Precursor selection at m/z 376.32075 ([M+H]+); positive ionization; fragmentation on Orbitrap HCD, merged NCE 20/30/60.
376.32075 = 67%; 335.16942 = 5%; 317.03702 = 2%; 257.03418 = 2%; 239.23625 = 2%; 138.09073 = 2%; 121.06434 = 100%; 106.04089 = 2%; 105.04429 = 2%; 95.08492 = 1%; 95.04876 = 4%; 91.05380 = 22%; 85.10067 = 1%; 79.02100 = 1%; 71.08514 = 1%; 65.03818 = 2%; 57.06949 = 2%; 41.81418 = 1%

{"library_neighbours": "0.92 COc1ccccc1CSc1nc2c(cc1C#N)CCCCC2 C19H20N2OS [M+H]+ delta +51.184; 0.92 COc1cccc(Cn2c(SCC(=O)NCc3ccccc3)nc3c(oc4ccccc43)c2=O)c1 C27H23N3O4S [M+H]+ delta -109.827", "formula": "C24H41NO2", "fragments": "121.06434 C8H9O+; 95.04876 C6H7O+; 91.05380 C7H7+", "class": "Benzenoids / Phenol ethers", "np_class": "Fatty acids / Fatty amides / N-acyl amines", "smiles": "C(CCCCCC)CCCCCCCCC(=O)NCc1cccc(OC)c1", "name": "N-(3-Methoxybenzyl)palmitamide", "main_genus": "Lepidium"}
